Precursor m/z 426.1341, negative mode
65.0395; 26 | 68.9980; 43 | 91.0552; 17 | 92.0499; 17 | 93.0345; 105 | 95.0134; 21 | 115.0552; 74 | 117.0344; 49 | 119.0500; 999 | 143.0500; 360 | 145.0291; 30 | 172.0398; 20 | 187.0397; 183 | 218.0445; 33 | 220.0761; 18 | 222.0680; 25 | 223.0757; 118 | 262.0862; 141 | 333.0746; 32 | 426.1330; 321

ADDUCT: [M-H]-
NEUTRAL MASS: 427.1420
CANDIDATE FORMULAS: C16H19F2N7O5 (-0.5 ppm), C26H21NO5 (-1.4 ppm), C14H24F2N5O6P (-4.3 ppm); 94 CHNOPSFCl formulas within 5 ppm
FORMULA: C26H21NO5
PRECURSOR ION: C26H20NO5-
SMILES: O=C(C=Cc1ccc(O)cc1)C(C(=O)C=Cc1ccc(O)cc1)C(=O)Nc1ccccc1
NAME: CMC2.24
INSTRUMENT: Orbitrap ID-X, MSn scans merged into one pseudo-MS2
COLLISION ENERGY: merged NCE 20/40/45/60
